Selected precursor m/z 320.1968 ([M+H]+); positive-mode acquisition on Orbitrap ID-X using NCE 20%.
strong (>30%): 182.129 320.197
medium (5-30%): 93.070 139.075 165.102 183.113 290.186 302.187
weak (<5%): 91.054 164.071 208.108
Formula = C17H25N3O3
Smiles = CCc1n[nH]c(=O)c(CNC(=O)C2CC23CCOCC3)c1CC
